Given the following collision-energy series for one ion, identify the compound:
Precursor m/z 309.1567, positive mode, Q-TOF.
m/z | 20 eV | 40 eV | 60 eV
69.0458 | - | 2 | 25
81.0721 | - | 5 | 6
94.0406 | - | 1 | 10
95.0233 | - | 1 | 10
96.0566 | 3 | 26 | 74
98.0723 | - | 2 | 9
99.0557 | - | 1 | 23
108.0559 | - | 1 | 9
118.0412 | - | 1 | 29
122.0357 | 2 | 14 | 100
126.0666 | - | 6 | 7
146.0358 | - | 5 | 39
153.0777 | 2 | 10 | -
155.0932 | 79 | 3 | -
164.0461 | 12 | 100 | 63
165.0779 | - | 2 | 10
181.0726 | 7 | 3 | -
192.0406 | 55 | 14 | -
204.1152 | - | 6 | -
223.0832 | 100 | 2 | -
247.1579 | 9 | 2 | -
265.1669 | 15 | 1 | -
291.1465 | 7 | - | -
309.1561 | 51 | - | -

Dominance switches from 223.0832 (C9H11N4O3+) to 122.0357 (C5H4N3O+) across the collision energy range.
ADDUCT: [M+H]+
FORMULA: C14H20N4O4
SMILES: CNC(=O)Cn1cc(NC(=O)C(C(=O)O)C2CCCC2)cn1
